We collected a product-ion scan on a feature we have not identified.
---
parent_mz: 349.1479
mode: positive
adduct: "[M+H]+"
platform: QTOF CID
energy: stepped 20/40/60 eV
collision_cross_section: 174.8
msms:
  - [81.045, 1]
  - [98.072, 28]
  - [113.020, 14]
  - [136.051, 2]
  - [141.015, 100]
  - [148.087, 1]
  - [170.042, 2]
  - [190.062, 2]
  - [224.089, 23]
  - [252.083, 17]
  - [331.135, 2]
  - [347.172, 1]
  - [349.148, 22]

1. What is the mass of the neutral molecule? 348.1398
2. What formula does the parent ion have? C17H19F2N4O2+
3. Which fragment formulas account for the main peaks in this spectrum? 252.083 C13H12F2NO2+, 224.089 C12H12F2NO+, 141.015 C7H3F2O+, 113.020 C6H3F2+, 98.072 C4H8N3+
4. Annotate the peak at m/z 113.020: C6H3F2+
5. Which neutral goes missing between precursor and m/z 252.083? C4H7N3
6. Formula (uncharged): C17H18F2N4O2
7. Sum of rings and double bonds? 10
8. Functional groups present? amide, benzene ring, piperidine, pyrazole, aryl fluoride
9. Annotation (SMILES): Cn1ccc(NC(=O)C2CCN(C(=O)c3ccc(F)cc3F)CC2)n1
